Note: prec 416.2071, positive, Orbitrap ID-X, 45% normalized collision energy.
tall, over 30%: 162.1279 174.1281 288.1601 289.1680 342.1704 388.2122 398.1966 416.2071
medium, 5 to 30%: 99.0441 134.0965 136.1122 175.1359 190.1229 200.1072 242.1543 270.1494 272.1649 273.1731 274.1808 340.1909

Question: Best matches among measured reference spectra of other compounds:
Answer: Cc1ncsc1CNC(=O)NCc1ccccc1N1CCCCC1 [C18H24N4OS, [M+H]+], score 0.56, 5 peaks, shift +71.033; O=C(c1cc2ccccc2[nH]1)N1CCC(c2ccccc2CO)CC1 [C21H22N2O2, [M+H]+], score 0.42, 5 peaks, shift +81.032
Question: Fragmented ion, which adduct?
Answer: [M+H]+
Question: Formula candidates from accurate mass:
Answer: C23H29NO6 (+0.8 ppm), C13H27F2N7O6 (+1.8 ppm), C19H28F3N5S (-4.6 ppm), C17H31F2NO8 (-4.7 ppm); 45 CHNOPSFCl formulas within 5 ppm
Question: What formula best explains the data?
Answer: C23H29NO6
Question: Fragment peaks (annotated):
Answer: 398.1966 C23H28NO5+; 342.1704 C20H24NO4+; 289.1680 C17H23NO3+; 288.1601 C17H22NO3+; 174.1281 C12H16N+
Question: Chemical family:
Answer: Organoheterocyclic compounds / Azepanes
Question: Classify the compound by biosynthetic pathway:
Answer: Alkaloids; Ornithine alkaloids; Stemona alkaloids
Question: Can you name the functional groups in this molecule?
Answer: lactone, ketone, methoxy, tertiary amine, pyrrolidine
Question: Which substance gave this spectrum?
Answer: Protostemotinine
Question: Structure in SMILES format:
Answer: COC1=C(C)C(=O)OC12C(=O)C(C)=C1CCCCN3C(C4CC(C)C(=O)O4)CCC132
